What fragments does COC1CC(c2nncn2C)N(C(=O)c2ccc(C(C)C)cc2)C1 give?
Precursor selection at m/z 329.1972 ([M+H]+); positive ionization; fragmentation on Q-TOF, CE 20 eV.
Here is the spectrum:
"m/e","RelativeIntensity (%)","Ion"
"147.0811","100.0","C10H11O+"
"230.1295","10.9",""
"246.1497","15.3","C15H20NO2+"
"329.1972","95.2","C18H25N4O2+"
